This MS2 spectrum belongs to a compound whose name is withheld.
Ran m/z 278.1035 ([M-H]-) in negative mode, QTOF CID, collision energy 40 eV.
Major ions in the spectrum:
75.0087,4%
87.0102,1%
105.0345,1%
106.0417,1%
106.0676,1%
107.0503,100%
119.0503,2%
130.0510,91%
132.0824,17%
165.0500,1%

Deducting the [M-H]- adduct from the precursor gives 278.1035 + 1.0073 = 279.1108 Da.
Formula: C14H17NO5, +0.4 ppm, RDBE 7 (one of 19 candidates at 10 ppm).
Fragment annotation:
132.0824 C9H10N-, loss of C5H6O5
130.0510 C5H8NO3-, loss of C9H8O2
107.0503 C7H7O-, loss of C7H9NO4
75.0087 C2H3O3-, loss of C12H13NO2
Pieces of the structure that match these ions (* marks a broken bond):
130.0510 *N1CCOC(C(=O)O)C1
107.0503 *Oc1ccc(C)cc1
75.0087 *OC(*)C(=O)O
Our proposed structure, c1(C)ccc(OCC(=O)N2CCOC(C(=O)O)C2)cc1, matches the formula C14H17NO5.
